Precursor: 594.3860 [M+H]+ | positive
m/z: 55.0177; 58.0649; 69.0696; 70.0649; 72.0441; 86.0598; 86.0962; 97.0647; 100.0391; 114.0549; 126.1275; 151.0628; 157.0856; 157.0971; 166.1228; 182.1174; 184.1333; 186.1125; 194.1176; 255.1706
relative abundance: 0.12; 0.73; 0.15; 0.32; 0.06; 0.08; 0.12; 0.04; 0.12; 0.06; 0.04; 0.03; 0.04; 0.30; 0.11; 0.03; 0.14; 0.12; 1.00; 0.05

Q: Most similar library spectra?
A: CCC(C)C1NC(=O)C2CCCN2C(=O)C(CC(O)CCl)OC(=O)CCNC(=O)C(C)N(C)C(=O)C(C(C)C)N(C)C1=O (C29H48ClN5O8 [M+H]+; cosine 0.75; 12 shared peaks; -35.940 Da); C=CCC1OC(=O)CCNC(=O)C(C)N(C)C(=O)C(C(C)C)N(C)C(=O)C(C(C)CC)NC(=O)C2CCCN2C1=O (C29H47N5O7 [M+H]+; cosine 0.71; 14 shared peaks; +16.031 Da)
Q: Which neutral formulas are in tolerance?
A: C30H51N5O7 (-0.2 ppm), C30H54ClF6NO (-1.8 ppm), C28H56FN5O3S2 (-3.6 ppm), C25H55Cl2F2N7O2 (+4.2 ppm), C26H56ClF3N5O2P (-4.2 ppm); 87 CHNOPSFCl formulas within 5 ppm
Q: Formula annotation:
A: C30H51N5O7
Q: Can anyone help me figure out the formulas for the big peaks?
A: 86.0962 C5H12N+; 70.0649 C4H8N+
Q: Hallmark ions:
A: 86.0962 = leucine/isoleucine immonium; 70.0649 = pyrrolinium (proline/pyrrolidine immonium)
Q: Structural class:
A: Organic acids and derivatives > Peptidomimetics > Depsipeptides
Q: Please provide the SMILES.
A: CCC(C)C1NC(=O)C2CCCN2C(=O)C(CC(C)C)OC(=O)CCNC(=O)C(C)N(C)C(=O)C(C(C)C)N(C)C1=O
Q: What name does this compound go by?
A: Destruxin B
Q: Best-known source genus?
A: Metarhizium
Q: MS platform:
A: Orbitrap ID-X
Q: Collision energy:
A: NCE 60%
